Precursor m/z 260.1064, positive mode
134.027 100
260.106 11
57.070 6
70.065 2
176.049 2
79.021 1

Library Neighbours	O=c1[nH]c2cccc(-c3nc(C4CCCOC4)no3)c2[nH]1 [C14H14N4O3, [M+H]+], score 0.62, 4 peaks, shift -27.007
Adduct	[M+H]+
Formula	C10H17N3O3S
Smiles	CC(C)(C)c1nc(CN2CCCS2(=O)=O)no1
Instrument	Orbitrap ID-X
Collision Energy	NCE 20
